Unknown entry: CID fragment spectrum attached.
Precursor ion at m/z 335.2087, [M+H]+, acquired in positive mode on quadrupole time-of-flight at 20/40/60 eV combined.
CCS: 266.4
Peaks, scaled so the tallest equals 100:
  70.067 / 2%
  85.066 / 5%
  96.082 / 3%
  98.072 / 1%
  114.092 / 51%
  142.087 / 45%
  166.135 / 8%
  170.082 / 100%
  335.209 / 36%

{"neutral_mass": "334.2005", "precursor_ion": "C17H27N4O3+", "formula": "C17H26N4O3", "rdbe": "7", "groups": "amide, lactam, alcohol, pyrazole", "smiles": "Cc1c(NC(=O)CN2CCCCC(O)C2=O)cnn1C1CCCC1"}
